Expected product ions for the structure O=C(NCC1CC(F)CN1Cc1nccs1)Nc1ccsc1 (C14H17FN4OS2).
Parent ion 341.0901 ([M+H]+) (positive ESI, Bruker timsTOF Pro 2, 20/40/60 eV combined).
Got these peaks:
82.0651 7 C5H8N+
94.0655 15 C6H8N+
98.0062 80 C4H4NS+
102.0717 20 C5H9FN+
112.0219 11 C5H6NS+
114.0718 12 C6H9FN+
131.0986 16 C6H12FN2+
157.0778 43 C7H10FN2O+
199.0706 21 C9H12FN2S+
216.0969 30 C9H15FN3S+
242.0765 100 C10H13FN3OS+
341.0905 31 C14H18FN4OS2+
CCS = 173.8
